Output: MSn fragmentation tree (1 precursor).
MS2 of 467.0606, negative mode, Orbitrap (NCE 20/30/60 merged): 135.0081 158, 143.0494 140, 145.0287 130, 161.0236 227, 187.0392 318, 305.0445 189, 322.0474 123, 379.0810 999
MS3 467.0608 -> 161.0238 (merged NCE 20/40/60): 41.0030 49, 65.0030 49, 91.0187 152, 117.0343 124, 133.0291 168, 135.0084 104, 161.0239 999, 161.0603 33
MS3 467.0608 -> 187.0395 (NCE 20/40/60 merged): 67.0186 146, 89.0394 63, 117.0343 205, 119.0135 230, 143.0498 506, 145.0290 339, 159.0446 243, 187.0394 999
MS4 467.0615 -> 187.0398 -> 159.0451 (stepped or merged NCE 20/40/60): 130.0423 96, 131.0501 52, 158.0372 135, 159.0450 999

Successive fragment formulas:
C23H15O11- -(C14H10O8)-> C9H5O3-
C23H15O11- -(C12H8O8)-> C11H7O3- -(CO)-> C10H7O2-
Ion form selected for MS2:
[M-H]-
MolecularFormula:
C23H16O11
Compound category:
Organoheterocyclic compounds > Benzopyrans > 1-benzopyrans
Annotated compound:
cromolyn
Top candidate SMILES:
O=C(O)c1cc(=O)c2c(OCC(O)COc3cccc4oc(C(=O)O)cc(=O)c34)cccc2o1
